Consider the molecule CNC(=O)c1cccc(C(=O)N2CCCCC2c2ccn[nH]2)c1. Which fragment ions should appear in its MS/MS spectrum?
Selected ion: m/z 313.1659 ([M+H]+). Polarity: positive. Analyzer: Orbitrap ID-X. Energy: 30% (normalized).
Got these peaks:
107.0604|2 "C6H7N2+"
123.0918|2 "C7H11N2+"
133.0285|5 "C8H5O2+"
133.0760|12 "C8H9N2+"
135.0916|87 "C8H11N2+"
148.0393|8 "C8H6NO2+"
162.0550|100 "C9H8NO2+"
179.0818|2 "C9H11N2O2+"
265.0974|2 "C16H13N2O2+"
282.1240|22 "C16H16N3O2+"
295.1551|3 "C17H19N4O+"
313.1661|9 "C17H21N4O2+"
